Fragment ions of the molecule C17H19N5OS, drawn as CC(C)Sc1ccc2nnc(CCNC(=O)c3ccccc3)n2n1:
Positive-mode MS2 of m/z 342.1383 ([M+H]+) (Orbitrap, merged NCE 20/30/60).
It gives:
DOMINANT	105.0332; 147.0663; 221.0856; 342.1382
INTERMEDIATE	46.9948; 75.0260; 77.0382; 95.0487; 179.0384; 250.1088; 268.1194; 324.1277
